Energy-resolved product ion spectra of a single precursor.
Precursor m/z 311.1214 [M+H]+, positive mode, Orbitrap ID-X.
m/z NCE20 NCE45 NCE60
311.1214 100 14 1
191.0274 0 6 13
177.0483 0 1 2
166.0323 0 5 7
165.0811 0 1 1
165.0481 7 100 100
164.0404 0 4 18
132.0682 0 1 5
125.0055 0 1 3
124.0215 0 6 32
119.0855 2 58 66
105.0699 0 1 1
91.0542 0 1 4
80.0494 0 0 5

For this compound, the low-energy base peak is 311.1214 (C18H19N2OS+) and the high-energy base peak is 165.0481 (C8H9N2S+).
Fragments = 191.0274 C9H7N2OS+, 165.0481 C8H9N2S+, 164.0404 C8H8N2S+, 119.0855 C9H11+
Formula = C18H18N2OS
Smiles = Cc1ccc(CC(=O)Nc2ccc3sc(C)nc3c2)c(C)c1
